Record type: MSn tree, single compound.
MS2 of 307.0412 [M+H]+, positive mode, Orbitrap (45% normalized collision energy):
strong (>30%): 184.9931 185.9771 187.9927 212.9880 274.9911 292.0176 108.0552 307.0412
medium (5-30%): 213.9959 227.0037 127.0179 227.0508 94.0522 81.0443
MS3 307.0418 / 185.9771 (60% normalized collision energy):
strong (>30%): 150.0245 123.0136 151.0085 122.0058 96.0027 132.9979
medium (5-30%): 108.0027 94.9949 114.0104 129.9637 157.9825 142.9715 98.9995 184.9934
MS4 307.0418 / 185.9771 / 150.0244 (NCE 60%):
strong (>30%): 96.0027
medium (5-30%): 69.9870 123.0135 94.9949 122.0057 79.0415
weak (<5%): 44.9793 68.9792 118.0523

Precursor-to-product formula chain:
C13H12ClN4OS+, minus C6H7N3 gives C7H5ClNOS+
Assigned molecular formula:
C13H11ClN4OS
Candidate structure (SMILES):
c1(CNc2nc3c(OC)ccc(Cl)c3s2)ncccn1
